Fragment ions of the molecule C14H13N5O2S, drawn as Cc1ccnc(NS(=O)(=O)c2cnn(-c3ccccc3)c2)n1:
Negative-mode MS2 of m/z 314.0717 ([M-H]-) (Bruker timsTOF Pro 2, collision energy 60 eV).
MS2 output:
(92.0502,1000) (141.0460,982) [C9H5N2-] (92.0253,455) [C4H2N3-] (106.0412,387) [C5H4N3-] (143.0611,192) (108.0555,81) [C5H6N3-] (116.0499,68) (119.0486,66) (65.0138,30) [C3HN2-] (143.0660,27) (108.0587,26) (117.0440,25)
Ion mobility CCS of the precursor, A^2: 174.8
